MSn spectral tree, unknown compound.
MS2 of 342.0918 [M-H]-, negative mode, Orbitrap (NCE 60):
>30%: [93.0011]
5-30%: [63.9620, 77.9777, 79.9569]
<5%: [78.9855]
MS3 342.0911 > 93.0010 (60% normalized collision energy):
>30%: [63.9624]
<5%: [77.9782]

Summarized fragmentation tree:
C17H16N3O3S- -(C15H11N3O)-> C2H5O2S-
- Top-ranked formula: C17H17N3O3S
- Predicted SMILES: CS(=O)(=O)CC(=O)NCc1ccc(-n2cnc3ccccc32)cc1
